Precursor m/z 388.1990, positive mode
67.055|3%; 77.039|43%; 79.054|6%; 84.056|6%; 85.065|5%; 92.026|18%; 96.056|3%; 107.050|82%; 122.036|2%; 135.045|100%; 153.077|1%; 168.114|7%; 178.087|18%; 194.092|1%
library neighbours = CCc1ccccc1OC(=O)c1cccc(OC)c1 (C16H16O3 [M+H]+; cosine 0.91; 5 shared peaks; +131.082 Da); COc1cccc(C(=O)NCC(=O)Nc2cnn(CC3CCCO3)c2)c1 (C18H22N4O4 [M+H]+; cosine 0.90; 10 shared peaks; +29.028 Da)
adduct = [M+H]+
candidate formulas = C19H25N5O4 (+2.8 ppm), C14H26ClN9O2 (+5.0 ppm), C16H35ClNO5P (-6.2 ppm); 68 CHNOPSFCl formulas within 10 ppm
formula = C19H25N5O4
fragments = 178.087 C10H12NO2+; 135.045 C8H7O2+; 107.050 C7H7O+; 92.026 C4H2N3+; 77.039 C6H5+
smiles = C(C1CCCO1)n1cc(NC(=O)NCCNC(=O)c2cccc(OC)c2)cn1
instrument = Bruker timsTOF Pro 2
collision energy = 60 eV
ccs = 202.1
